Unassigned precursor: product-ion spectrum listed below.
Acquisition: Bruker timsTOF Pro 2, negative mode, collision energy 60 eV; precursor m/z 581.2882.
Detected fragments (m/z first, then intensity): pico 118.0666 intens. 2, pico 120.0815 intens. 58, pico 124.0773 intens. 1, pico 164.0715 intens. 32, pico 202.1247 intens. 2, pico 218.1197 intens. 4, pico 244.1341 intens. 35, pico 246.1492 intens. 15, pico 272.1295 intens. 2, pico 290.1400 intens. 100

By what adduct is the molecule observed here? [2M-H]-. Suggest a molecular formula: C16H21NO4. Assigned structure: C(Cc1cccc(NC(=O)C2CCOC(C)C2)c1)C(=O)O.
